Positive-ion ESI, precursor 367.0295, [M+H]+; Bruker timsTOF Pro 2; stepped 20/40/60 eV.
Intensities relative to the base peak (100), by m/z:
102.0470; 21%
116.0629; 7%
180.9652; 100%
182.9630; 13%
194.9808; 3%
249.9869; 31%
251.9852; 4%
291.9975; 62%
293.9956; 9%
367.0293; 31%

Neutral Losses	C2H5NO2 (glycine) to 291.9975
Formula	C15H15BrN2O4
Smiles	OC(=O)CNC(=O)CCc1nc(C)c(-c2ccc(Br)cc2)o1
